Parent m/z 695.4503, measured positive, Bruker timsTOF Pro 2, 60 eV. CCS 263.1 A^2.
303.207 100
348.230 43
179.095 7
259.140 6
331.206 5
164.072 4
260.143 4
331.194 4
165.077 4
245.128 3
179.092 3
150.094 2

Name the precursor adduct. [2M+H]+
What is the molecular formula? C19H29N3O3
Fragment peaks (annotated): 348.230 C19H30N3O3+; 303.207 C18H27N2O2+; 164.072 C9H10NO2+
Which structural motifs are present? amide, pyridine, piperidine
Predicted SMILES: CC(C)c1cc(C(=O)N2CCCC(CC(C)(C)C(N)=O)C2)cc(O)n1
